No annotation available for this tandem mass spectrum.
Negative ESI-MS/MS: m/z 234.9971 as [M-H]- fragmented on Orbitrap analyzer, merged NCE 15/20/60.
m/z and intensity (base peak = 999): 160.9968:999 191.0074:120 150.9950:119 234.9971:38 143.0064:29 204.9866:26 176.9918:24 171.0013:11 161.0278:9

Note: [M-H]- assumed; M = 234.9971 + 1.0073 = 236.0044 Da.
Taking C9H7ClF2O3 from the 9 candidates at 5 ppm (-3.4 ppm error, RDBE 5).
Fragment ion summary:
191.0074 C8H6ClF2O-, loss of carbon dioxide (CO2)
160.9968 C7H4ClF2-, loss of C2H2O3
150.9950 C8H4ClO-, loss of CH2F2O2
Fragmentation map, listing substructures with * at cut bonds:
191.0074 *C(F)(F)c1cc(Cl)ccc1OC
160.9968 *c1ccc(Cl)cc1C(*)(F)F
Best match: C(=O)(O)C(F)(F)c1cc(Cl)ccc1OC [C9H7ClF2O3]
